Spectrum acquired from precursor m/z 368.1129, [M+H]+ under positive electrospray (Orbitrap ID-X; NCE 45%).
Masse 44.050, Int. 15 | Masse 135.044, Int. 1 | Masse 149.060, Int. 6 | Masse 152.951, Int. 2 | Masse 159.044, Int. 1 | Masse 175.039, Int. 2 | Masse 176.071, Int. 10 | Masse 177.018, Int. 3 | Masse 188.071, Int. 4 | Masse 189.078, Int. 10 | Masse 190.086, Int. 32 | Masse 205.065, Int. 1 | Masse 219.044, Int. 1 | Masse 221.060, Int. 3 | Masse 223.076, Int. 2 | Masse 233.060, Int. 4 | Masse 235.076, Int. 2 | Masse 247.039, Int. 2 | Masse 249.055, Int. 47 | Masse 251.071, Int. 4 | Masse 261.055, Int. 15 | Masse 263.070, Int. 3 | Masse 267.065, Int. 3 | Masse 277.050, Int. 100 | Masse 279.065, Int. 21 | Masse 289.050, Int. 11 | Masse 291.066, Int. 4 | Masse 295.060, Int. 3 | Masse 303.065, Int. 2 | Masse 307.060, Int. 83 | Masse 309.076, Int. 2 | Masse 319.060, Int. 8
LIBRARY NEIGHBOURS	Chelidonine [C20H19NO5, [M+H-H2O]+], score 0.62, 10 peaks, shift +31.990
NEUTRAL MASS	367.1056
CANDIDATE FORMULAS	C20H17NO6 (+0.1 ppm), C8H17F4N7O3S (+1.8 ppm), C18H17ClF3N3 (-1.9 ppm), C21H21NOS2 (-2.3 ppm), C13H20ClF2N5OS (+3.0 ppm); 56 CHNOPSFCl formulas within 5 ppm
FORMULA	C20H17NO6
PRECURSOR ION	C20H18NO6+
FRAGMENTS	307.060 C18H11O5+; 289.050 C18H9O4+; 279.065 C17H11O4+; 277.050 C17H9O4+; 261.055 C17H9O3+; 249.055 C16H9O3+; 190.086 C11H12NO2+; 44.050 C2H6N+
SMILES	CN1CCc2cc3c(cc2C1C1OC(=O)c2c1ccc1c2OCO1)OCO3
NAME	bicuculline
REPORTED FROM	Fumaria parviflora, Fumaria vaillantii, among others
